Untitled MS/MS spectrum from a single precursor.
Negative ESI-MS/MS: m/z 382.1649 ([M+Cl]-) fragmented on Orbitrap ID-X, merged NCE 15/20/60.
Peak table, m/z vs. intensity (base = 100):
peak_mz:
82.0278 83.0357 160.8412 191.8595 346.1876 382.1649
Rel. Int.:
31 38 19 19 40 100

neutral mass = 347.1957
precursor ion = C17H25ClN5O3-
fragments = 346.1876 C17H24N5O3-; 83.0357 C2H3N4-; 82.0278 C2H2N4-
neutral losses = ClH (hydrogen chloride) to 346.1876
formula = C17H25N5O3
rdbe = 8
groups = amide; benzene ring
smiles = c1n[nH]c(NCc2ccc(OCC(=O)NC(C)(C)C)c(OCC)c2)n1
